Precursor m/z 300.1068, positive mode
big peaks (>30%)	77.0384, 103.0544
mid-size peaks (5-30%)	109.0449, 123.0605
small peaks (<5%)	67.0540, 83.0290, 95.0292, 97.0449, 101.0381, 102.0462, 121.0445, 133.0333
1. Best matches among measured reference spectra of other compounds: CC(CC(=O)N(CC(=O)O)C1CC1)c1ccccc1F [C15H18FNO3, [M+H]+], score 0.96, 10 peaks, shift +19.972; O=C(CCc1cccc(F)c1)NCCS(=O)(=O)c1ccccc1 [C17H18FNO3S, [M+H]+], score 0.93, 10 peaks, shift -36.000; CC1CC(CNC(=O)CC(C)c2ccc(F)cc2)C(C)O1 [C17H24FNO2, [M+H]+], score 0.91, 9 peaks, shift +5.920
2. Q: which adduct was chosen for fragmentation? [M+H]+
3. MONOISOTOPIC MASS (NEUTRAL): 299.0991
4. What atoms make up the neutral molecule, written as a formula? C14H18FNO3S
5. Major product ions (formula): 123.0605 C8H8F+; 109.0449 C7H6F+; 103.0544 C8H7+; 102.0462 C8H6+; 77.0384 C6H5+
6. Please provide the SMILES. O=C(CCc1cccc(F)c1)NC1CCCS(=O)(=O)C1
7. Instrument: Bruker timsTOF Pro 2
8. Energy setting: 60 eV
9. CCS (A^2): 168.3
